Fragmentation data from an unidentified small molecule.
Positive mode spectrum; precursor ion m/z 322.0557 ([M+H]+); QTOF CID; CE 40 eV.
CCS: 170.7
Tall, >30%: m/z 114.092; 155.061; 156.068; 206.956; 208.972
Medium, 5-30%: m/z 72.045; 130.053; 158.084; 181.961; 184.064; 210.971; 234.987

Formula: C14H16BrN3O
Smiles: CCCNC(=O)C1CN(c2ccc(Br)cc2C#N)C1
